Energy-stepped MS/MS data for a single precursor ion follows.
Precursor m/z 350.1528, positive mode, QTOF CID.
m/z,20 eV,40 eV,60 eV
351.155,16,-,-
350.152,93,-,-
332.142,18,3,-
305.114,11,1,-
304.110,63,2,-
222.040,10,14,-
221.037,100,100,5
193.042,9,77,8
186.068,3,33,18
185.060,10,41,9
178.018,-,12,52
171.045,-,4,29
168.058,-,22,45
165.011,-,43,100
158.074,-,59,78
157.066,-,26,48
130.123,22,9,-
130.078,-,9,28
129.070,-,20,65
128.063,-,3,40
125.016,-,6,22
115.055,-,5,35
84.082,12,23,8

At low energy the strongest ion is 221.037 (C12H10ClO2+), but at high energy 165.011 (C9H6ClO+) outgrows it.
{"adduct": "[M+H]+", "fragments": "332.142 C19H23ClNO2+, 304.110 C17H19ClNO2+, 221.037 C12H10ClO2+, 193.042 C11H10ClO+, 185.060 C12H9O2+, 178.018 C10H7ClO+, 171.045 C11H7O2+, 165.011 C9H6ClO+", "formula": "C19H24ClNO3", "smiles": "CCOC1CCN(C(=O)C2CC23CCOc2ccc(Cl)cc23)CC1", "name": "1-{[(3'R,4S)-6-chloro-2,3-dihydrospiro[1-benzopyran-4,1'-cyclopropan]-3'-yl]carbonyl}-4-ethoxypiperidine"}
